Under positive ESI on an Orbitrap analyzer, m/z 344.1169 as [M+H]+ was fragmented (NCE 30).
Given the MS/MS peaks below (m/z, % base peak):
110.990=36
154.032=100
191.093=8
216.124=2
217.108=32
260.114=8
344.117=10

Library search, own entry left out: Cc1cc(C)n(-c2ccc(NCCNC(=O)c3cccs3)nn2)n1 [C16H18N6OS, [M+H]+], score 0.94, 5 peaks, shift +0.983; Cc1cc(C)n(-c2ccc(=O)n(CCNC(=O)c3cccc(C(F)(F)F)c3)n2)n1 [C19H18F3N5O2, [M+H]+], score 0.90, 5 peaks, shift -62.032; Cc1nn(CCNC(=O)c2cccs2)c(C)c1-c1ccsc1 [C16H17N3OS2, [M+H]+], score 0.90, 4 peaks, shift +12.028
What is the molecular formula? C16H17N5O2S
Exercise: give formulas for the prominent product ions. 260.114 C12H14N5O2+, 217.108 C11H13N4O+, 191.093 C9H11N4O+, 154.032 C7H8NOS+, 110.990 C5H3OS+
Inferred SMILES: Cc1cc(C)n(-c2ccc(=O)n(CCNC(=O)c3cccs3)n2)n1
